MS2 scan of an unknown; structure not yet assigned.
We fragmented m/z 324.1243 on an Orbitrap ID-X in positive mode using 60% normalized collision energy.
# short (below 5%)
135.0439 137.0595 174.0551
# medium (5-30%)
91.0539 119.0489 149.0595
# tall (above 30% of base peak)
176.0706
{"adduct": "[M+H]+", "neutral_mass": "323.1158", "precursor_ion": "C19H18NO4+", "fragments": "176.0706 C10H10NO2+; 149.0595 C9H9O2+; 91.0539 C7H7+", "diagnostic_ions": "135.0439 = methylenedioxybenzyl or methoxybenzoyl; 91.0539 = benzyl/tropylium", "formula": "C19H17NO4", "rdbe": "12", "class": "Alkaloids and derivatives / Protoberberine alkaloids and derivatives", "groups": "tertiary amine; benzene ring", "smiles": "c1cc2c(c3c1CC1c4cc5c(cc4CCN1C3)OCO5)OCO2", "name": "(S)-Stylopine", "reported_from": "Chelidonium majus, Corydalis yanhusuo and others"}
